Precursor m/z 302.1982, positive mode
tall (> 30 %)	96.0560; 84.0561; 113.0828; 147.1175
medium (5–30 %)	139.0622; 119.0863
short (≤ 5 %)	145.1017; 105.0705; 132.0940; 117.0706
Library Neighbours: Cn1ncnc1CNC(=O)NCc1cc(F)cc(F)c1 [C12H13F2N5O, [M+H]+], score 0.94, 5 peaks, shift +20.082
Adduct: [M+H]+
Formula: C16H23N5O
Precursor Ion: C16H24N5O+
Smiles: Cc1cc(C)c(CCNC(=O)NCc2ncnn2C)c(C)c1
Instrument: Bruker timsTOF Pro 2
Collision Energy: 40 eV
Ccs: 165.9
